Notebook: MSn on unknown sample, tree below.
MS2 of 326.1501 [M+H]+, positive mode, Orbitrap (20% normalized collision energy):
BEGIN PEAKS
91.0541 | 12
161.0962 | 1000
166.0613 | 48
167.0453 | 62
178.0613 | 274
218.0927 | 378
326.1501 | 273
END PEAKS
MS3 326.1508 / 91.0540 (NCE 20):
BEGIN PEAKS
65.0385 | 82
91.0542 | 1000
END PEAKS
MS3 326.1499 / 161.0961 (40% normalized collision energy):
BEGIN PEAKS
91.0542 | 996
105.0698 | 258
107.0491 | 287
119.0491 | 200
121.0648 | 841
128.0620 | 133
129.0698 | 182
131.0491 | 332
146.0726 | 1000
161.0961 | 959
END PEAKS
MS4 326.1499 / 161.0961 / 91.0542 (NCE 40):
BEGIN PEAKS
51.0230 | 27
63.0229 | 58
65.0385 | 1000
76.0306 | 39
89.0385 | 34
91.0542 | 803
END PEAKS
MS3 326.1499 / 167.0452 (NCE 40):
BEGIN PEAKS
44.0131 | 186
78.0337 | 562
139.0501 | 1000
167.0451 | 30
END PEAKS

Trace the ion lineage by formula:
C18H20N3O3+, minus C11H13N3O3 gives C7H7+
C18H20N3O3+, minus C7H7N3O2 gives C11H13O+, minus C4H6O gives C7H7+
Proposed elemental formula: C18H19N3O3. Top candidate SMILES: COc1ccc(C2CCN(C(=O)c3ccc(C(N)=O)cn3)C2)cc1.
